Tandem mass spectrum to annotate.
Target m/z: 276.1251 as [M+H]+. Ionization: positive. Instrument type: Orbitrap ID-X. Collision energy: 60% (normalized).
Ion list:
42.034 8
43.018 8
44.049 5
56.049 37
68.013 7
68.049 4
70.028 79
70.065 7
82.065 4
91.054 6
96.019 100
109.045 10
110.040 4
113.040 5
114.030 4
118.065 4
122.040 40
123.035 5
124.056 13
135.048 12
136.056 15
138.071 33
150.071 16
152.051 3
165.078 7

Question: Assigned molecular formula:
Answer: C13H14FN5O
Question: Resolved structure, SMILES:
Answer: O=C(c1cn[nH]n1)N1CCN(c2ccc(F)cc2)CC1
